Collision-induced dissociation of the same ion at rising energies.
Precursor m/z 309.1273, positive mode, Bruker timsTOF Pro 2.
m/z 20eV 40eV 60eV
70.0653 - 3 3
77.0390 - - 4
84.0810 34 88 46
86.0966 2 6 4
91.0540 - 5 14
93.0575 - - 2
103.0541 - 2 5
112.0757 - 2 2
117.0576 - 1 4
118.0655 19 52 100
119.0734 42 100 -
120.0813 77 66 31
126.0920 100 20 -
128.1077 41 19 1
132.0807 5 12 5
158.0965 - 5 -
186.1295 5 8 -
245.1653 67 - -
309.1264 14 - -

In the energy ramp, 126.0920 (C7H12NO+) starts as the base peak and 118.0655 (C8H8N+) ends as it.
Question: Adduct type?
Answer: [M+H]+
Question: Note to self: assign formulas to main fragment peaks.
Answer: 128.1077 C7H14NO+, 126.0920 C7H12NO+, 120.0813 C8H10N+, 119.0734 C8H9N+, 118.0655 C8H8N+, 91.0540 C7H7+, 84.0810 C5H10N+
Question: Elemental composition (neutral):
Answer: C15H20N2O3S
Question: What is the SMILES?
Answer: CC(=O)N1CCCC(S(=O)(=O)N2CCc3ccccc32)C1
Question: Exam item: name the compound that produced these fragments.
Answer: 1-[3-(2,3-dihydro-1H-indole-1-sulfonyl)piperidin-1-yl]ethan-1-one
